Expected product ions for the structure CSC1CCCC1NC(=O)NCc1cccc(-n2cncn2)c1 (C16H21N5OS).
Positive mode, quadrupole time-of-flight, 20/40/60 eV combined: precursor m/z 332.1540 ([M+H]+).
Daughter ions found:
ProductMz|Intensity|annotation
67.0544|422|C5H7+
77.0386|64|C6H5+
84.0807|118|C5H10N+
89.0386|55|C7H5+
104.0497|70|C7H6N+
115.0579|910|C6H11S+
131.0610|54|C8H7N2+
132.0842|598|C6H14NS+
158.0711|1000|C9H8N3+
175.0980|458|C9H11N4+
201.0772|152|C10H9N4O+
284.1499|79|C15H18N5O+
CCS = 176.1
